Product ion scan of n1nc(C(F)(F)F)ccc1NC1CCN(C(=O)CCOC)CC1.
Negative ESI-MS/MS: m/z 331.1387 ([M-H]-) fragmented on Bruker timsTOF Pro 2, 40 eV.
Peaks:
68.995 2 CF3-
94.010 8
113.008 6
114.016 8 C5H2F2N-
134.023 4
140.032 2
148.025 6 C5H3F3N2-
161.033 20 C6H4F3N2-
162.029 94 C5H3F3N3-
175.048 2 C7H6F3N2-
188.044 34 C7H5F3N3-
197.089 3 C10H11F2N2-
211.087 3
216.075 27 C9H9F3N3-
245.102 85 C10H12F3N4-
299.113 100 C13H14F3N4O-
Collision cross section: 190.0
